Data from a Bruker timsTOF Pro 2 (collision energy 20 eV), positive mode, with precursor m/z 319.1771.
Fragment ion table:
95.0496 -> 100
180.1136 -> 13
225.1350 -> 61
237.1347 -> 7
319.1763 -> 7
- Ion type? [M+H]+
- Give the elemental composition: C16H22N4O3
- Output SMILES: Cc1noc(CN2CCCCC(NCc3ccoc3C)C2=O)n1
